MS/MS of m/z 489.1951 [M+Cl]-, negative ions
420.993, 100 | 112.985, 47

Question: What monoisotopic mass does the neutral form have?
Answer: 454.2256
Question: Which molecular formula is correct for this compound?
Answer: C29H30N2O3
Question: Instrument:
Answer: Orbitrap ID-X
Question: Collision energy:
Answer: stepped or merged NCE 15/20/60
